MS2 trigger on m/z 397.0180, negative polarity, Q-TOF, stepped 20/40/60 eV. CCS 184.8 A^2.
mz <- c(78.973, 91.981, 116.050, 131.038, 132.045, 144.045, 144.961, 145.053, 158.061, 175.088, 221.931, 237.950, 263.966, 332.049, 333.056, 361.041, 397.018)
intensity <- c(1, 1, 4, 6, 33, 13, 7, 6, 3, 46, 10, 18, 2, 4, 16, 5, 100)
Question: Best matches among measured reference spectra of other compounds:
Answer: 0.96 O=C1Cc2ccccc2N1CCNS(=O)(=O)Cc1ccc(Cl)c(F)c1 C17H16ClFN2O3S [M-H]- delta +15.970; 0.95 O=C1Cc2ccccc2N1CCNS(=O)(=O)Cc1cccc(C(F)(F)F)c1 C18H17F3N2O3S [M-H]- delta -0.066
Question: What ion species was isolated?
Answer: [M-H]-
Question: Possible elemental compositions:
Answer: C17H16Cl2N2O3S (-1.5 ppm), C12H13ClF2N4O5S (-2.6 ppm), C16H15O8PS (+6.9 ppm); 251 CHNOPSFCl formulas within 10 ppm
Question: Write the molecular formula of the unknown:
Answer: C17H16Cl2N2O3S
Question: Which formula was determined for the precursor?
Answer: C17H15Cl2N2O3S-
Question: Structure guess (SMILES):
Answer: O=C1Cc2ccccc2N1CCNS(=O)(=O)Cc1cc(Cl)cc(Cl)c1
